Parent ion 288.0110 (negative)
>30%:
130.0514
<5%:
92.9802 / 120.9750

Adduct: [M-H]-
Neutral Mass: 289.0176
Candidate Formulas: C11H10Cl2FN3O (-0.8 ppm), C8H13ClFNO5S (-1.5 ppm), C11H12ClNO4S (+2.5 ppm), C10H9F2N3OS2 (+9.6 ppm); 52 CHNOPSFCl formulas within 10 ppm
Formula: C11H12ClNO4S
Rdbe: 6
Groups: carboxylic acid, amide, morpholine, thiophene, aryl chloride
Smiles: O=C(O)C1CN(C(=O)Cc2ccc(Cl)s2)CCO1
Name: 4-[2-(5-chlorothiophen-2-yl)acetyl]morpholine-2-carboxylic acid
Instrument: Bruker timsTOF Pro 2
Collision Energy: 40 eV
